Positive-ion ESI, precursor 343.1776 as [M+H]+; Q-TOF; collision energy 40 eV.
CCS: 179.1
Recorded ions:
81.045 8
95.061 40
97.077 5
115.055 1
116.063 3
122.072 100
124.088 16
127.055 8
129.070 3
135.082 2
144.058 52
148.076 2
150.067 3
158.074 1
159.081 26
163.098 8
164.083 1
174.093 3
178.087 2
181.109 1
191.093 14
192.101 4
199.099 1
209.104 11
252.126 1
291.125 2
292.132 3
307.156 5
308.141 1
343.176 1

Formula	C18H22N4O3
Smiles	CNc1nc(C)cc(C(=O)N2CC(O)CC2c2cccc(OC)c2)n1
Name	5-(3-methoxyphenyl)-1-[6-methyl-2-(methylamino)pyrimidine-4-carbonyl]pyrrolidin-3-ol
